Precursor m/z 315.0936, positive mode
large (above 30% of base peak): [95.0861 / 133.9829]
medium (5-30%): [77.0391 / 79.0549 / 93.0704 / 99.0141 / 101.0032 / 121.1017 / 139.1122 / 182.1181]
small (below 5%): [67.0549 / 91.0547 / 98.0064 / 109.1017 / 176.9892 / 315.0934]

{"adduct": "[M+H]+", "neutral_mass": "314.0856", "formula": "C14H19ClN2O2S", "smiles": "O=C(Nc1ccsc1Cl)NC1CCCC12CCOCC2", "instrument": "Bruker timsTOF Pro 2", "collision_energy": "20/40/60 eV combined", "ccs": "166.1"}
